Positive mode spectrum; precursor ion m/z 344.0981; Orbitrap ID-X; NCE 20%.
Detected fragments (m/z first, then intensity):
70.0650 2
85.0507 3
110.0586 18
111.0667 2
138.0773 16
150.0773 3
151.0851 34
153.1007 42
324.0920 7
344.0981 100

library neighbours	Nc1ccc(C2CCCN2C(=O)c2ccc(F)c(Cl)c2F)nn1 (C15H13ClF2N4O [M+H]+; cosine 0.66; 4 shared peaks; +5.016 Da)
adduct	[M+H]+
neutral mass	343.0915
formula	C13H15F2N5O2S
precursor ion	C13H16F2N5O2S+
name	1-[3-(difluoromethyl)benzenesulfonyl]-4-(1H-1,2,4-triazol-3-yl)piperazine
smiles	O=S(=O)(c1cccc(C(F)F)c1)N1CCN(c2ncn[nH]2)CC1
